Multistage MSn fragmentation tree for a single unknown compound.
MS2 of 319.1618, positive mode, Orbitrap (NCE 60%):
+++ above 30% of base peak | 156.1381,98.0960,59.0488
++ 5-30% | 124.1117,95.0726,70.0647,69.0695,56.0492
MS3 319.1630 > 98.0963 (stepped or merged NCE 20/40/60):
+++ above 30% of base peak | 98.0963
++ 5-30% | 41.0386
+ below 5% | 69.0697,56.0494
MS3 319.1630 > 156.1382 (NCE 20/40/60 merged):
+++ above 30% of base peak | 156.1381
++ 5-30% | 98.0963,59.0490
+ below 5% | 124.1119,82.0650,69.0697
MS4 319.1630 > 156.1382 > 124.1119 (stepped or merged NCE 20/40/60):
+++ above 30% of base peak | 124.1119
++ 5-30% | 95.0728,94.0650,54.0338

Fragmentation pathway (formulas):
C15H22F3N2O2+ -(C9H10F3NO2)-> C6H12N+
C15H22F3N2O2+ -(C6H4F3NO)-> C9H18NO+ -(CH4O)-> C8H14N+
1. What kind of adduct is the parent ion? [M+H]+
2. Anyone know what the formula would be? C15H21F3N2O2
3. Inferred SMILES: COCCN1CCC(COc2cccc(C(F)(F)F)n2)CC1
